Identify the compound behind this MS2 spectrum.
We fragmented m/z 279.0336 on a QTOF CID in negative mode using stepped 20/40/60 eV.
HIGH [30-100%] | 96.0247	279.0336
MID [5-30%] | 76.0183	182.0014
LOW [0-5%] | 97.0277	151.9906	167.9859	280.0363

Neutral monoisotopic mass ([M-H]-): 279.0336 + 1.0073 = 280.0409 Da
Got 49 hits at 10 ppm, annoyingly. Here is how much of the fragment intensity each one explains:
C8H11Cl2FN6 +0.9 ppm, 97%
C9H8F4N4S +1.1 ppm, 97%
C13H10ClFN2O2 -2.2 ppm, 97%
C10H10F2O7 +5.1 ppm, 97%
Tied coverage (C13H10ClFN2O2 / C10H10F2O7). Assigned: C13H10ClFN2O2 | -2.2 ppm | RDBE 9
Explaining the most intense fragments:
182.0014 C8H5ClNO2-, loss of C5H4FN
96.0247 C5H3FN-, loss of C8H6ClNO2
76.0183 C5H2N-, loss of C8H7ClFNO2
Product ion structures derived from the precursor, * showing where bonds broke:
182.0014 *C(=O)Nc1ccc(Cl)c(OC)c1
96.0247 *c1ccncc1F
76.0183 *c1ccncc1*
It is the C13H10ClFN2O2 compound drawn as COc1cc(NC(=O)c2ccncc2F)ccc1Cl.
